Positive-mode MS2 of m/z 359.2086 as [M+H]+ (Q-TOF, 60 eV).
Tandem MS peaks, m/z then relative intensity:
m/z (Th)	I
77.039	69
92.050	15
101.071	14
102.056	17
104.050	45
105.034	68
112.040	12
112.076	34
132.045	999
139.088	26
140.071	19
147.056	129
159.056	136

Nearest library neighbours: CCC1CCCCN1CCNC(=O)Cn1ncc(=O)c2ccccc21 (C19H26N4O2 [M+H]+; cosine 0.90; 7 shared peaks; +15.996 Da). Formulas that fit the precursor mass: C19H26N4O3 (+2.3 ppm), C16H30ClF3N2O (+4.0 ppm), C19H26F4N2 (-5.3 ppm), C19H31FO3S (+9.9 ppm); 44 CHNOPSFCl formulas within 10 ppm. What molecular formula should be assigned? C19H26N4O3. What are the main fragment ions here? 159.056 C9H7N2O+; 147.056 C8H7N2O+; 112.076 C6H10NO+; 77.039 C6H5+. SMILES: C(Cn1ncc(=O)c2ccccc21)C(=O)N(CC)CC(=O)NC(C)(C)C.
